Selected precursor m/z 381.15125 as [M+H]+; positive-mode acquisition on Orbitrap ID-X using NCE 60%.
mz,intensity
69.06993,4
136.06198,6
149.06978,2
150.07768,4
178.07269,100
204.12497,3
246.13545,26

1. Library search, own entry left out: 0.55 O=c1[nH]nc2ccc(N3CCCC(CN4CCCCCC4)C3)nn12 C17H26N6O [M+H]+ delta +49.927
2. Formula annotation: C15H20N6O6
3. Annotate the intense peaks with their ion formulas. 246.13545 C12H16N5O+; 178.07269 C7H8N5O+; 150.07768 C6H8N5+; 136.06198 C5H6N5+; 69.06993 C5H9+
4. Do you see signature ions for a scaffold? 136.06198 = protonated adenine
5. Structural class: Nucleosides, nucleotides, and analogues / Purine nucleosides
6. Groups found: alcohol, nitro, imidazole, pyrimidine
7. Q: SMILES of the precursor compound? c12ncnc(NC3CCCC3)c1ncn2C1OC(CO[N+](=O)[O-])C(O)C1O
8. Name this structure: Trabodenoson
